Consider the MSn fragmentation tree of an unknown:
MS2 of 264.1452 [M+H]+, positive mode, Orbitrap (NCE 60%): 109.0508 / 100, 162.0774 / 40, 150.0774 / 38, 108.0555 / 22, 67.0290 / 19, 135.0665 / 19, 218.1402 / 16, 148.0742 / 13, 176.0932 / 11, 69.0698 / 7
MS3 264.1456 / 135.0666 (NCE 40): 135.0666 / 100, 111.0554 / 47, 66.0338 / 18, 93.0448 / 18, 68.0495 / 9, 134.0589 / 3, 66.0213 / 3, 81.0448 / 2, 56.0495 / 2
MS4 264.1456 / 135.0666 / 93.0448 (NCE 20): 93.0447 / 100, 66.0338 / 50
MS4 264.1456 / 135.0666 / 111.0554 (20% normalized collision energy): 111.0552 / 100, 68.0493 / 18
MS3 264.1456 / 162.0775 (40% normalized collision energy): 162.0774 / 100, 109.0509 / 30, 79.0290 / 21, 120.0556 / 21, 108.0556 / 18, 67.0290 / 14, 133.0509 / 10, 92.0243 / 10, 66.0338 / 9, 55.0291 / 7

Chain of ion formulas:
C12H18N5O2+, minus C6H11NO2 gives C6H7N4+, minus CH2N2 gives C5H5N2+
C12H18N5O2+, minus C5H10O2 gives C7H8N5+
Molecular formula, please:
C12H17N5O2
Elucidated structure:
CCCCC(Nc1cc(C)nc2ncnn12)C(=O)O
